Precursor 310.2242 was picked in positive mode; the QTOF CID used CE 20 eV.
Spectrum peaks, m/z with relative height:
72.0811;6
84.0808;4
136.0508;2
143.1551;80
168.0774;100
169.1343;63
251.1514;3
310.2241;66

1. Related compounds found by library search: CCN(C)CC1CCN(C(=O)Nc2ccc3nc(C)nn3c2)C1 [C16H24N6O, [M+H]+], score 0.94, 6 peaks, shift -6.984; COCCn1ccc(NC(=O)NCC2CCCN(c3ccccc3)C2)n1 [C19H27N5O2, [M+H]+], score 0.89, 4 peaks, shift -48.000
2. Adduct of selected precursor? [M+H]+
3. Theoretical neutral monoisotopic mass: 309.2165
4. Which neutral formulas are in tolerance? C15H27N5O2 (+1.5 ppm), C12H28FN5O3 (-2.2 ppm), C13H32N3O3P (-3.9 ppm), C10H28ClN9 (+4.2 ppm), C13H26F3N5 (+9.4 ppm); 8 CHNOPSFCl formulas within 10 ppm
5. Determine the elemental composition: C15H27N5O2
6. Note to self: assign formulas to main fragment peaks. 251.1514 C12H19N4O2+, 169.1343 C9H17N2O+, 168.0774 C7H10N3O2+, 143.1551 C8H19N2+, 84.0808 C5H10N+, 72.0811 C4H10N+
7. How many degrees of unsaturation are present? 5
8. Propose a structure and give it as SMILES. CCN(C)CC1CCN(C(=O)Nc2cnn(CCOC)c2)C1
